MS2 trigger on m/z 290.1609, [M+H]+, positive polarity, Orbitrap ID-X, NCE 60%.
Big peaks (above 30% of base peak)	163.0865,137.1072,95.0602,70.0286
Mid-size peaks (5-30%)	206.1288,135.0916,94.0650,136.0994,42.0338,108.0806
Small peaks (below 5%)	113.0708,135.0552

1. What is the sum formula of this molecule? C14H19N5O2
2. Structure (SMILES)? Cc1noc(C(C)NC(=O)c2c3c(nn2C)CCCC3)n1
